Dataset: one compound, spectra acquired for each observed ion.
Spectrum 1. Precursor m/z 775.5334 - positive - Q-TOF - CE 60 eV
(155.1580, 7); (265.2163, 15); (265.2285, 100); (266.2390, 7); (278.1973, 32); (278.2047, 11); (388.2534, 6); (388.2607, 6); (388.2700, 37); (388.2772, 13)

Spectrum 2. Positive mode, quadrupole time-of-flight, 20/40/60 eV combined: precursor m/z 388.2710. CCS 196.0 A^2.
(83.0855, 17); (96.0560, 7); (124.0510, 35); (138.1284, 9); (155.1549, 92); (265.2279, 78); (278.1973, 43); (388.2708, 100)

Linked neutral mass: 387.2631 from 775.5334 as [2M+H]+; 387.2637 from 388.2710 as [M+H]+
Candidate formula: C21H33N5O2
Assigned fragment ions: from the [2M+H]+ precursor, 388.2700 C21H34N5O2+; 278.1973 C14H24N5O+; 265.2285 C16H29N2O+
Write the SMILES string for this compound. Cc1n[nH]c(CC(=O)N2CCCC(C3CCN(C(=O)C4CCCCC4)C3)C2)n1
Name: 1-[3-(1-cyclohexanecarbonylpyrrolidin-3-yl)piperidin-1-yl]-2-(3-methyl-1H-1,2,4-triazol-5-yl)ethan-1-one
